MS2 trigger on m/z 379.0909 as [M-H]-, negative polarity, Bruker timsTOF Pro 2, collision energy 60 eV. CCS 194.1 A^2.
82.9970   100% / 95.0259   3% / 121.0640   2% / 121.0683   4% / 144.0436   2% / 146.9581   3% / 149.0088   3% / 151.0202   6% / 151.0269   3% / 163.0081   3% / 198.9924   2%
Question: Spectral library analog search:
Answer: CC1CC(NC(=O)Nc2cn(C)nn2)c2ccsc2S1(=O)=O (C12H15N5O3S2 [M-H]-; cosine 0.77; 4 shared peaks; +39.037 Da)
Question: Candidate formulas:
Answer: C16H20N4O3S2 (+1.3 ppm), C13H16ClF3N6O2 (+1.7 ppm), C15H22ClF5OS (-4.8 ppm); 165 CHNOPSFCl formulas within 10 ppm
Question: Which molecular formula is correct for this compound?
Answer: C16H20N4O3S2
Question: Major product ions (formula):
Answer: 146.9581 C4H3O2S2-; 82.9970 C4H3S-
Question: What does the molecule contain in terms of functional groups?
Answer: sulfone, urea, thiophene, pyrazole
Question: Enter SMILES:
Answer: CC1CC(NC(=O)Nc2cn(C)nc2C2CC2)c2ccsc2S1(=O)=O
